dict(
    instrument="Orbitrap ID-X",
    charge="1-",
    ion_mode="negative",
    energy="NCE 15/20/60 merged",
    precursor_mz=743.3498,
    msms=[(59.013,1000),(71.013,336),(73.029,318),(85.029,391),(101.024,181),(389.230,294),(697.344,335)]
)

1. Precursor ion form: [M+HCOO]-
2. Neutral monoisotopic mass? 698.3514
3. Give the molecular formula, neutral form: C35H54O14
4. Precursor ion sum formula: C36H55O16-
5. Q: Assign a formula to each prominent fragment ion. 697.344 C35H53O14-; 85.029 C4H5O2-; 73.029 C3H5O2-; 71.013 C3H3O2-; 59.013 C2H3O2-
6. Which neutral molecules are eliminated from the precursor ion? CH2O2 (formic acid from the adduct) to 697.344
7. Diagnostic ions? 59.013 = acetate or sugar cross-ring ion
8. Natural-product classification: Terpenoids > Steroids
9. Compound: Antiaroside b
10. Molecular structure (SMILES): CC1OC(OC2CCC3(CO)C(CCC4C3CCC3(C)C(C5=CC(=O)OC5)CCC43O)C2)C(O)C(O)C1OC1OC(CO)C(O)C(O)C1O
11. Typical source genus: Erysimum
